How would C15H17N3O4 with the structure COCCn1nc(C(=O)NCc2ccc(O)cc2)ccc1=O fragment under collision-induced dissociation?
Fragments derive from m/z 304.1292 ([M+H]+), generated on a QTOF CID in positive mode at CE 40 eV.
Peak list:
77.039	8	C6H5+
107.049	100	C7H7O+
123.056	7	C6H7N2O+
138.068	3	C6H8N3O+
151.050	4	C7H7N2O2+
166.061	34	C7H8N3O2+
181.061	3	C8H9N2O3+
